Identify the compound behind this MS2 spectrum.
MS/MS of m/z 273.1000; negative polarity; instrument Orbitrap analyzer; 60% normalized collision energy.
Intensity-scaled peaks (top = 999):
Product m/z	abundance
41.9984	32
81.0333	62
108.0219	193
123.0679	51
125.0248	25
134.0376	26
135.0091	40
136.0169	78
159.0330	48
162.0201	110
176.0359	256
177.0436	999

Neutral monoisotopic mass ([M-H]-): 273.1000 + 1.0073 = 274.1073 Da
Of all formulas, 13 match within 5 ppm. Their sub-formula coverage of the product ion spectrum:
C8H17F3N4OS -0.9 ppm, 83%
C10H15FN4O4 -1.7 ppm, 81%
C13H14N4O3 +2.5 ppm, 100%
C11H16F2N4S +3.3 ppm, 84%
Anyone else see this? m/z 108.0219 fits C6H4O2- from C13H14N4O3 but nothing from C11H16F2N4S.
The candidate C13H14N4O3 wins on explained fragment intensity; error +2.5 ppm, RDBE 9.
Formulas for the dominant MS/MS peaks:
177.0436 C9H7NO3-, loss of C4H6N3
176.0359 C9H6NO3-, loss of C4H7N3
162.0201 C8H4NO3-, loss of C5H9N3
159.0330 C9H5NO2-, loss of C4H8N3O
136.0169 C7H4O3-, loss of C6H9N4
135.0091 C7H3O3-, loss of C6H10N4
123.0679 C5H7N4-, loss of C8H6O3
108.0219 C6H4O2-, loss of C7H9N4O
81.0333 C3H3N3-, loss of C10H10NO3
Observed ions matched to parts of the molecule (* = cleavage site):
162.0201 *N(*)C(=O)c1cc(OC)ccc1O
136.0169 *Oc1ccc(O)c(C(*)=O)c1
135.0091 *Oc1ccc(O)c(C(*)=O)c1
123.0679 *N1CCn2cnnc2C1
Answer: C13H14N4O3, c1c(OC)ccc(O)c1C(=O)N1CCn2cnnc2C1
